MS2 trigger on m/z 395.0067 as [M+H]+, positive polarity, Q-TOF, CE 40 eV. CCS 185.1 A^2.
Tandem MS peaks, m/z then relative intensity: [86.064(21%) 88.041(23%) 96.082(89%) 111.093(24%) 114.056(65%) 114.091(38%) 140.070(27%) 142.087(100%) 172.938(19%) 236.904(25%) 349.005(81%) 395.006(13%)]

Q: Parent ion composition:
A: C13H17BrFN2O4S+
Q: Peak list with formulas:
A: 349.005 C12H15BrFN2O2S+, 142.087 C7H12NO2+, 96.082 C6H10N+
Q: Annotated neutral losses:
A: CH2O2 (formic acid (or H2O + CO)) to 349.005
Q: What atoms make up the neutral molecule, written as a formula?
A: C13H16BrFN2O4S
Q: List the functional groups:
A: carboxylic acid; tertiary amine; sulfonamide; benzene ring; piperidine; aryl fluoride; aryl bromide
Q: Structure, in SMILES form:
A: O=C(O)CN1CCC(NS(=O)(=O)c2ccc(F)c(Br)c2)CC1
